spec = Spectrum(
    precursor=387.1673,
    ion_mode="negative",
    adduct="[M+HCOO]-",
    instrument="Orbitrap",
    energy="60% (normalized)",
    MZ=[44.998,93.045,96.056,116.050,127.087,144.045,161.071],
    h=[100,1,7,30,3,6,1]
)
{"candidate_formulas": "C18H22N4O3 (-0.3 ppm), C15H31FO3S2 (-2.2 ppm), C17H26O7 (+3.6 ppm); 25 CHNOPSFCl formulas within 5 ppm", "formula": "C18H22N4O3", "fragments": "144.045 C9H6NO-, 116.050 C8H6N-, 96.056 C4H6N3-", "rdbe": "10", "smiles": "COCCn1cc(CNC(=O)C2Cc3ccccc3N2C(C)=O)cn1"}
